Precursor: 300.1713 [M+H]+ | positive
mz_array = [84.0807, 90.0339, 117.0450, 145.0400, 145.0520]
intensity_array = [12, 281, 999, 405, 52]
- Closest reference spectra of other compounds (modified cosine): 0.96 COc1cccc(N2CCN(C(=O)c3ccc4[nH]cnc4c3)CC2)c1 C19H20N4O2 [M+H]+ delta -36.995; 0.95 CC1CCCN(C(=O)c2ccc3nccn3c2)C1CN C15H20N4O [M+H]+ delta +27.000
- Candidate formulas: C10H21N9S (-0.1 ppm), C17H21N3O2 (+2.2 ppm), C12H21F4N3O (+6.5 ppm); 22 CHNOPSFCl formulas within 10 ppm
- Which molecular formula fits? C17H21N3O2
- Interpreted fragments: 145.0400 C8H5N2O+; 117.0450 C7H5N2+; 90.0339 C6H4N+
- Enter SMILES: O=C(c1cccc2[nH]cnc12)N1CCCC(OCC2CC2)C1
- So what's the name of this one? 4-[3-(cyclopropylmethoxy)piperidine-1-carbonyl]-1H-1,3-benzodiazole
- Instrument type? Bruker timsTOF Pro 2
- Which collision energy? 60 eV
- CCS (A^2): 168.9
